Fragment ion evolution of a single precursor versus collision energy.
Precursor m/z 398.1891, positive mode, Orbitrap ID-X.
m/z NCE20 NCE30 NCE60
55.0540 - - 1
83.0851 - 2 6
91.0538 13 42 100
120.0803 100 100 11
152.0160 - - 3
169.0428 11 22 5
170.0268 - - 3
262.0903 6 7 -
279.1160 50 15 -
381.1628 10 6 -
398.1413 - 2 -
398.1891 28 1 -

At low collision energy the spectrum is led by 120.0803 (C8H10N+); at high energy, 91.0538 (C7H7+) takes over.
Adduct: [M+H]+
Formula: C22H27N3O2S
Smiles: NC(=O)c1c(NC(=O)C2CCCCC2)sc2c1CCN(Cc1ccccc1)C2
